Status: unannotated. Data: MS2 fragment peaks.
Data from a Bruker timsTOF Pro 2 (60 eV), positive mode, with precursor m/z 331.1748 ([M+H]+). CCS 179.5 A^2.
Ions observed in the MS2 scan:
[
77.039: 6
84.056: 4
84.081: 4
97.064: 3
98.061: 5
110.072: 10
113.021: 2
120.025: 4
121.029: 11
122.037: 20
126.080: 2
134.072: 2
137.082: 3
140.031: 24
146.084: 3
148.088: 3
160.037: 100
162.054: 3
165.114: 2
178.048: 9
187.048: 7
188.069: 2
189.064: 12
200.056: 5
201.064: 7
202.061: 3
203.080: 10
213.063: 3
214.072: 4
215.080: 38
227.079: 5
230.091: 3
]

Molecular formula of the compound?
C15H21F3N4O
Tentative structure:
Cc1cc(C(F)(F)F)cc(N2CCN(CCN(C)C)C(=O)C2)n1
Which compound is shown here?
1-[2-(dimethylamino)ethyl]-4-[6-methyl-4-(trifluoromethyl)pyridin-2-yl]piperazin-2-one
